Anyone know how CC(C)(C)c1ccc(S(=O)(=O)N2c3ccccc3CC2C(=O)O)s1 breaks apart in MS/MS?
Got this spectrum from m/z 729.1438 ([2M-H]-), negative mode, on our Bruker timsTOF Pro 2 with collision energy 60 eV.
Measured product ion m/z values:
# Major (> 30 %)
139.0581 [C8H11S-]	203.0207 [C8H11O2S2-]
# Minor (≤ 5 %)
140.0660 [C8H12S-]
CCS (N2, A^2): 249.8
